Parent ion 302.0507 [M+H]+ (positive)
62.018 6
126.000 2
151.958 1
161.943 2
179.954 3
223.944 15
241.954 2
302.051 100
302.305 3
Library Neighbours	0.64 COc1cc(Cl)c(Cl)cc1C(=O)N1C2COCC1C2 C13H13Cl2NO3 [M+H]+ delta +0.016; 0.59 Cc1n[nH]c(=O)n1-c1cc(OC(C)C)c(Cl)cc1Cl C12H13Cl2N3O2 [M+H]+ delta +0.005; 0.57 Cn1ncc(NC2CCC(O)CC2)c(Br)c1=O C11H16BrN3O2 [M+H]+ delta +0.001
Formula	C13H8FN5OS
Precursor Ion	C13H9FN5OS+
Smiles	Cc1cc(-c2nn3c(-c4cccc(F)c4)nnc3s2)no1
Instrument	Orbitrap ID-X
Collision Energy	NCE 20
